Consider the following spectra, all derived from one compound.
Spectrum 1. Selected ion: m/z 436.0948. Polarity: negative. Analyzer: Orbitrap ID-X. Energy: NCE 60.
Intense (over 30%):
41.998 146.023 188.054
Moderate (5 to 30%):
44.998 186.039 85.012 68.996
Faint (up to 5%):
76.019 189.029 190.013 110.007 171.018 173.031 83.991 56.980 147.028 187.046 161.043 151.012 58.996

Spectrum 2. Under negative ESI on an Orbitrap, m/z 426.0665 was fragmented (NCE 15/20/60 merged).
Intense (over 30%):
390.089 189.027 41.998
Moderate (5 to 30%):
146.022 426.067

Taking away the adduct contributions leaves 391.0966 from 436.0948 as [M+HCOO]-; 391.0971 from 426.0665 as [M+Cl]-.
FORMULA	C19H16F3N3OS
FRAGMENTS	from the [M+Cl]- precursor, 390.089 C19H15F3N3OS-; 41.998 CNO-
SMILES	Cc1sc(CCNC(=O)c2ccc(C(F)(F)F)nc2)nc1-c1ccccc1
